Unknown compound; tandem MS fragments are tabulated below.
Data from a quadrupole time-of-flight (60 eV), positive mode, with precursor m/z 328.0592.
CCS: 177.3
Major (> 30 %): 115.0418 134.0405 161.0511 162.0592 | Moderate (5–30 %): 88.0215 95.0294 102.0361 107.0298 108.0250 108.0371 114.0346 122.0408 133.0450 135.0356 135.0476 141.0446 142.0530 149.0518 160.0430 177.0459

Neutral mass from [M+H]+: 328.0592 - 1.0073 = 327.0519 Da.
87 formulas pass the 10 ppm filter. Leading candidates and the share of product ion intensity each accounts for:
C11H8F3N7S +1.6 ppm, 100%
C8H9F4N7OS -1.9 ppm, 100%
C13H14FN3O2S2 +2.4 ppm, 100%
C11H16F2NO4PS +4.1 ppm, 100%
Tie-break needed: C13H14FN3O2S2 = C11H8F3N7S on fragment coverage. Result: C13H14FN3O2S2 (+2.4 ppm, RDBE 8).
Observed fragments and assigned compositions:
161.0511 C9H6FN2+, loss of C4H9NO2S2
142.0530 C9H6N2+, loss of C4H9FNO2S2
141.0446 C9H5N2+, loss of C4H10FNO2S2
102.0361 C4H8NS+, loss of C9H7FN2O2S
95.0294 C6H4F+, loss of C7H11N3O2S2
88.0215 C3H6NS+, loss of C10H9FN2O2S
Fragments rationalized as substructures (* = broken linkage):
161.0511 *c1ccc(-n2cccn2)c(F)c1
142.0530 *c1ccc(-n2cccn2)c(*)c1
141.0446 *c1ccc(-n2cccn2)c(*)c1
102.0361 *N1CCSCC1
Best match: 4-[3-fluoro-4-(1H-pyrazol-1-yl)benzenesulfonyl]thiomorpholine (C13H14FN3O2S2), SMILES O=S(=O)(c1ccc(-n2cccn2)c(F)c1)N1CCSCC1
